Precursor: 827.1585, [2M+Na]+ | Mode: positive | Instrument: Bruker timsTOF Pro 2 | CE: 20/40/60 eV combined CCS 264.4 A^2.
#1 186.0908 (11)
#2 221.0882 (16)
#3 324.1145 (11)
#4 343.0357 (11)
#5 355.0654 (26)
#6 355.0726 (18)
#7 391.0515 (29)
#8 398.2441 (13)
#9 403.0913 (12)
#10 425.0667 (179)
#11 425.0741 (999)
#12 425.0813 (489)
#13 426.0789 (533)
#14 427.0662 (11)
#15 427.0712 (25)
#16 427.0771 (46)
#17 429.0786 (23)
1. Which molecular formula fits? C17H17F3N2O4S
